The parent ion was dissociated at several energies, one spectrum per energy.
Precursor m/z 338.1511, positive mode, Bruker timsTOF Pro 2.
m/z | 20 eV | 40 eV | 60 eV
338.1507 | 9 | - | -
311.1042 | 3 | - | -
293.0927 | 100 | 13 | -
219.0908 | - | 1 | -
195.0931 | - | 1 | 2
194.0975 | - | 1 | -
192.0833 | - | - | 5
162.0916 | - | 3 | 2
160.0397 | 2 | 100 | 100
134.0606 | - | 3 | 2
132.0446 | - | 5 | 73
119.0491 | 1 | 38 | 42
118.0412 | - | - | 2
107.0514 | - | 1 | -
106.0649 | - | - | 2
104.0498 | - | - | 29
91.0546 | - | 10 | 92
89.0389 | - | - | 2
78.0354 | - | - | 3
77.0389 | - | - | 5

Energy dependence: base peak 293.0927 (C17H13N2O3+) at low CE -> 160.0397 (C9H6NO2+) at high CE.
Adduct: [M+H]+
Assign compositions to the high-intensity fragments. 293.0927 C17H13N2O3+, 160.0397 C9H6NO2+, 132.0446 C8H6NO+, 119.0491 C8H7O+, 104.0498 C7H6N+, 91.0546 C7H7+
What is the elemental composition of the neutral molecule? C19H19N3O3
2D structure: CCNC(=O)c1cccc(CNC(=O)c2ccc3c(c2)CC(=O)N3)c1
